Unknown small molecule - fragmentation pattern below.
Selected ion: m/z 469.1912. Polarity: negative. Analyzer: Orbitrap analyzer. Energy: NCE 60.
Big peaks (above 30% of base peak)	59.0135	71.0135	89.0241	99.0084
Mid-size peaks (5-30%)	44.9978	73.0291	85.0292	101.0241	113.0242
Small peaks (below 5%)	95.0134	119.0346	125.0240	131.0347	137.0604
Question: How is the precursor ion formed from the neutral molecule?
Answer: [M+HCOO]-
Question: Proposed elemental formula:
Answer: C18H32O11
Question: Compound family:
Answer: Lipids and lipid-like molecules > Fatty Acyls > Fatty acyl glycosides
Question: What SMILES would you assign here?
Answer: CC(=CCOC1OC(COC2OCC(O)(CO)C2O)C(O)C(O)C1O)C(C)(C)O
